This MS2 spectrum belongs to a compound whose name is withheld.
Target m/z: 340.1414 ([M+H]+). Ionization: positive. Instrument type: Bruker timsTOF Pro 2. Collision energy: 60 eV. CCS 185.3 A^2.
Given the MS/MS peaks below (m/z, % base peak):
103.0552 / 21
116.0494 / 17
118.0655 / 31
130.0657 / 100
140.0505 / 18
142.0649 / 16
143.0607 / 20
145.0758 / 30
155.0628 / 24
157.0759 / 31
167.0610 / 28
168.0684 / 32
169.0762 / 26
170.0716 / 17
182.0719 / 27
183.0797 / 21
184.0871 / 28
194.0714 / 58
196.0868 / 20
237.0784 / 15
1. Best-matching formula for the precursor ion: C17H18N5O3+
2. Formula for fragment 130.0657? C9H8N+
3. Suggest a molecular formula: C17H17N5O3
4. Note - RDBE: 12
5. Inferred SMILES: COCC(=O)N1CCc2c(Nc3ncnc4onc(C)c34)cccc21
